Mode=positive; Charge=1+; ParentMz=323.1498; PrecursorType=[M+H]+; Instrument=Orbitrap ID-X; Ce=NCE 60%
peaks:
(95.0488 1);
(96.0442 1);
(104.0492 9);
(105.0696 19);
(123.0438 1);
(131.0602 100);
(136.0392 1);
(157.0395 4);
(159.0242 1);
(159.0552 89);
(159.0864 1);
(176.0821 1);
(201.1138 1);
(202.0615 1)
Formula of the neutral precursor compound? C18H18N4O2
Composition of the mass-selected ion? C18H19N4O2+
Mass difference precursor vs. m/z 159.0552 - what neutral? C9H12N2O
Structure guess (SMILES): O=C(NCCc1ccccc1)NCc1nccnc1-c1ccoc1
